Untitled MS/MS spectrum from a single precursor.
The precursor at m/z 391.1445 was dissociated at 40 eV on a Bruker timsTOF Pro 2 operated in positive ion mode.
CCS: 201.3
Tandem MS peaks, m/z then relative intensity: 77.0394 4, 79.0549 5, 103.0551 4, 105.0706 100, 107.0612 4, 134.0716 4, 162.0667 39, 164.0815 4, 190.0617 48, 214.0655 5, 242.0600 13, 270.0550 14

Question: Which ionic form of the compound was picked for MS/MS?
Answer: [M+H]+
Question: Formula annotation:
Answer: C18H22N4O4S
Question: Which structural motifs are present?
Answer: amide; sulfonamide; benzene ring; pyrimidine
Question: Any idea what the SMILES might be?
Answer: Cc1ccc(CNC(=O)Cn2cnc3c(c2=O)CCN(S(C)(=O)=O)C3)cc1
Question: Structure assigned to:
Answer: 2-{7-methanesulfonyl-4-oxo-3H,4H,5H,6H,7H,8H-pyrido[3,4-d]pyrimidin-3-yl}-N-[(4-methylphenyl)methyl]acetamide
